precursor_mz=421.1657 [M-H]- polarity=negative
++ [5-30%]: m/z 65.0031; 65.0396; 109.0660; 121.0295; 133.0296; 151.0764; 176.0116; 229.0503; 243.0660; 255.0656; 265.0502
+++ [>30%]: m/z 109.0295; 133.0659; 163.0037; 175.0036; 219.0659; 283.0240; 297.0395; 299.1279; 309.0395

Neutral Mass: 422.1729
Formula: C25H26O6
Class: Flavones
Smiles: CC(C)=CCc1c(-c2ccc(O)cc2O)oc2c(CC=C(C)C)c(O)cc(O)c2c1=O
Name: Mulberrin
Main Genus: Morus
Instrument: Orbitrap ID-X
Collision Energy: NCE 60%
